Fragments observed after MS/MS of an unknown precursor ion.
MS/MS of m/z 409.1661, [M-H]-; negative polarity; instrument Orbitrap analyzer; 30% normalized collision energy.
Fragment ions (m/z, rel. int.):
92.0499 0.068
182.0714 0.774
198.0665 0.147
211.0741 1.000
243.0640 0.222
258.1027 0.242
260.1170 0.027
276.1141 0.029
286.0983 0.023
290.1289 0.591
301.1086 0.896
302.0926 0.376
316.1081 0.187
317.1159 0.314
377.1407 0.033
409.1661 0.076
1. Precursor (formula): C25H21N4O2-
2. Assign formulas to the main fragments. 317.1159 C19H15N3O2-; 316.1081 C19H14N3O2-; 302.0926 C18H12N3O2-; 301.1086 C18H13N4O-; 290.1289 C18H16N3O-; 258.1027 C17H12N3-; 211.0741 C12H9N3O-; 182.0714 C11H8N3-
3. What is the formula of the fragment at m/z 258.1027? C17H12N3-
4. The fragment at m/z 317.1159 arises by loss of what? C6H6N
5. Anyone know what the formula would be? C25H22N4O2
6. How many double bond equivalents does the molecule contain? 17
7. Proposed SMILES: COc1ccccc1C1C(C(=O)Nc2ccccc2)=C(C)Nc2nc3ccccc3n21
